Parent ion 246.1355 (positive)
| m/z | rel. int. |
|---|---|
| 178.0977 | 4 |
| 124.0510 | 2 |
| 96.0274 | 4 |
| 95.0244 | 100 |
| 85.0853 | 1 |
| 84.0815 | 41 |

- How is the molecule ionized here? [M+H]+
- Neutral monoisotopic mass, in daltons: 245.1277
- Based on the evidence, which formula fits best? C12H15N5O
- Ion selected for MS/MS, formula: C12H16N5O+
- What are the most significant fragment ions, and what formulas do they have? 178.0977 C9H12N3O+; 95.0244 C4H3N2O+; 84.0815 C5H10N+
- Any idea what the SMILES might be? O=C(c1ccn[nH]1)N1CCCC(n2cccn2)C1
- Common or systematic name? 3-(1H-pyrazol-1-yl)-1-(1H-pyrazole-5-carbonyl)piperidine
- Instrument: Bruker timsTOF Pro 2
- Collision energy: 40 eV
- Collision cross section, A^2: 150.6
